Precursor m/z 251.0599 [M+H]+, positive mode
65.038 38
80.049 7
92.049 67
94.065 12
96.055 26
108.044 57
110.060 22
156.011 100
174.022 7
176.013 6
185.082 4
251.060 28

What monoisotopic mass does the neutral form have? 250.0524. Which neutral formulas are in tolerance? C10H10N4O2S (+0.7 ppm), C7H14ClF3N2S (+3.2 ppm), C7H11FN4O3S (-3.9 ppm); 13 CHNOPSFCl formulas within 5 ppm. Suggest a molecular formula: C10H10N4O2S. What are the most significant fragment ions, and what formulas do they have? 156.011 C6H6NO2S+; 96.055 C4H6N3+; 94.065 C6H8N+; 92.049 C6H6N+. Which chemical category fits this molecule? Benzenesulfonamides. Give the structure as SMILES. Nc1ccc(S(=O)(=O)Nc2ncccn2)cc1. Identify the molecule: sulfadiazine. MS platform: Orbitrap ID-X. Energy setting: NCE 20/30/60 merged.
